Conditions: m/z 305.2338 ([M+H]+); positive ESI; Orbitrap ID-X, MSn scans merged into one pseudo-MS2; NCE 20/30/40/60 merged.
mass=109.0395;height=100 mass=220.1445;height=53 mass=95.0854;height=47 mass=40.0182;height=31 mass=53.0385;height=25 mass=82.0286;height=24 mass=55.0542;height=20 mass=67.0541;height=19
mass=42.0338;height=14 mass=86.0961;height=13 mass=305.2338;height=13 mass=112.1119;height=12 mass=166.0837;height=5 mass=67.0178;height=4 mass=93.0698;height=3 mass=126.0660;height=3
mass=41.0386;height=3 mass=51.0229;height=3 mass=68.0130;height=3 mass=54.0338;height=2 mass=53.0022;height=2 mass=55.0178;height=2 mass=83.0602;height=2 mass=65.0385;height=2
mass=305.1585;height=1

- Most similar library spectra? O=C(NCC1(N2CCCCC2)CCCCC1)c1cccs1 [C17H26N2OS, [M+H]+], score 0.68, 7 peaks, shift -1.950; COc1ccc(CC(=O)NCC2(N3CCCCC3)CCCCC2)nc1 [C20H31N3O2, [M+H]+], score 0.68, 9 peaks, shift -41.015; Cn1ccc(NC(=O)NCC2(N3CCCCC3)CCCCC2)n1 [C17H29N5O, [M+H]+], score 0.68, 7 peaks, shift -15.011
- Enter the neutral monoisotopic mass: 304.2263
- Which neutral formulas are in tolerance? C17H28N4O (+0.7 ppm), C14H29FN4O2 (-3.1 ppm), C15H33N2O2P (-4.7 ppm); 4 CHNOPSFCl formulas within 5 ppm
- Neutral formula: C17H28N4O
- What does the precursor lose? C5H11N (piperidine) to 220.1445
- SMILES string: Cc1[nH]ncc1C(=O)NCC1(N2CCCCC2)CCCCC1
